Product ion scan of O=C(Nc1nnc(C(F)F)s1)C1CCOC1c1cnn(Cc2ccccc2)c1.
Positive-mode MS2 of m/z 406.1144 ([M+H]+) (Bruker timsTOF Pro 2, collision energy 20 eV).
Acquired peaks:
91.055;0.19
159.092;0.50
177.989;0.50 = C4H2F2N3OS+
211.124;0.02
229.134;1.00 = C14H17N2O+
248.030;0.09
255.113;0.57 = C15H15N2O2+
268.036;0.05
406.115;0.33 = C18H18F2N5O2S+
Ion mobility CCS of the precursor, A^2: 200.4
